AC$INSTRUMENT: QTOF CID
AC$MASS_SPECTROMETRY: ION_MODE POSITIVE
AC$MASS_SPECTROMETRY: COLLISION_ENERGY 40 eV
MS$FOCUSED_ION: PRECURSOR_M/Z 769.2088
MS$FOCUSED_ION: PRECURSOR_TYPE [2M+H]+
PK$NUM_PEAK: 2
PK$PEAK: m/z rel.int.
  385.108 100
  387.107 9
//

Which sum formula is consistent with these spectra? C17H16N6O3S. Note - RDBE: 13.
